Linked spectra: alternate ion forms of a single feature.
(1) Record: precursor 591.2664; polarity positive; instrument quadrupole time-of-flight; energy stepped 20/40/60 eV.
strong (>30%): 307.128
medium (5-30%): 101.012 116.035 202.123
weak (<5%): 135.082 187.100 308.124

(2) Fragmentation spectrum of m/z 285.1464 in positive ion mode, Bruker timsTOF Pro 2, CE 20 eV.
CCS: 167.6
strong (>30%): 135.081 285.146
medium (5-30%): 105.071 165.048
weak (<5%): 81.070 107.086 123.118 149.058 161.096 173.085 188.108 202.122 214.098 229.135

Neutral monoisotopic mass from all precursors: 284.1386 from 591.2664 as [2M+Na]+, 284.1391 from 285.1464 as [M+H]+.
{"formula": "C14H16N6O", "fragments": "from the [M+H]+ precursor, 149.058 C5H5N6+; 135.081 C9H11O+; 105.071 C8H9+", "smiles": "COc1ccc(C)cc1CN(C)c1ccc2nnnn2n1"}
